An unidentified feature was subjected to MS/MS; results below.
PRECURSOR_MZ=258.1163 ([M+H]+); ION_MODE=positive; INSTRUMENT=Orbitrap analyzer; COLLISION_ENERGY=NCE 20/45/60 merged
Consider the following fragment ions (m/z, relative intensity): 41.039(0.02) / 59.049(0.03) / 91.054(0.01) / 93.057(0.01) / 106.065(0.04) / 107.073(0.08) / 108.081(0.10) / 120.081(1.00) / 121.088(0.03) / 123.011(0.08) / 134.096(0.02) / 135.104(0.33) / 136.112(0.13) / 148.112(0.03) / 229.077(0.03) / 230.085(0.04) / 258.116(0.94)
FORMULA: C12H19NO3S
SMILES: CCN(CCCS(=O)(=O)O)c1cccc(C)c1
